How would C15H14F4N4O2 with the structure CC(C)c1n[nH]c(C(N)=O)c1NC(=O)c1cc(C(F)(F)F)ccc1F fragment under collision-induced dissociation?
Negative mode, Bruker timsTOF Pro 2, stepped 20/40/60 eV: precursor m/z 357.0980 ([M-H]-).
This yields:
357.098	100	C15H13F4N4O2-
193.073	67	C8H9N4O2-
337.092	53	C15H12F3N4O2-
150.067	52	C7H8N3O-
143.012	44	C7H2F3-
163.018	24	C7H3F4-
294.085	20	C14H11F3N3O-
149.083	7	C7H9N4-
294.036	6	C12H5F3N4O2-
251.030	6
92.995	6
314.092	5	C14H12F4N3O-
225.028	4
278.054	4	C13H7F3N3O-
339.089	3	C15H11F4N4O-
277.071	3
